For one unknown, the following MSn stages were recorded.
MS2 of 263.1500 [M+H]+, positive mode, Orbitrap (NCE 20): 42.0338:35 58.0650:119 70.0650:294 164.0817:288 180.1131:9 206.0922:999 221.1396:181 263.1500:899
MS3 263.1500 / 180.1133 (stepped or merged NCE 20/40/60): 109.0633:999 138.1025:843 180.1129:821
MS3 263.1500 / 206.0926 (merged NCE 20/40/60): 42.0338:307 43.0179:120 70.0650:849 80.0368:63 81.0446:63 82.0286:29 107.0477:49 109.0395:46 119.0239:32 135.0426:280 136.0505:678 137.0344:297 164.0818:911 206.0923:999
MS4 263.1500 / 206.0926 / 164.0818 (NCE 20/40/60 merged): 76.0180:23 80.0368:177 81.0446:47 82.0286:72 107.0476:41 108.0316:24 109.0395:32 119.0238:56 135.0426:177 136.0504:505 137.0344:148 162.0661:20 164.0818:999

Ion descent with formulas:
C13H19N4O2+, minus C4H5NO gives C9H14N3O+
C13H19N4O2+, minus C3H7N gives C10H12N3O2+, minus C2H2O gives C8H10N3O+
- From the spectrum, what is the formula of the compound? C13H18N4O2
- Write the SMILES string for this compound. CCN(C(C)=O)c1ccc(NC(=O)NC2CC2)cn1
